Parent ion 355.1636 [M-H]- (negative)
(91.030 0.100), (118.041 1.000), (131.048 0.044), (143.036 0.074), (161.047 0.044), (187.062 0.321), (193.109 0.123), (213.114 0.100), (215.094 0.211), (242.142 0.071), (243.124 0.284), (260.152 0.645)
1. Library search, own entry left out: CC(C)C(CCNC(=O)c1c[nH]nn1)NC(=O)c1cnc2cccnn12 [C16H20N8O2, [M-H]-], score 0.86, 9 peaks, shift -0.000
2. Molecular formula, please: C16H20N8O2
3. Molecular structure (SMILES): CC(C)(C)C(CNC(=O)c1c[nH]nn1)NC(=O)c1cnc2cccnn12
4. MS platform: Bruker timsTOF Pro 2
5. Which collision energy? 40 eV
6. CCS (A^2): 183.9
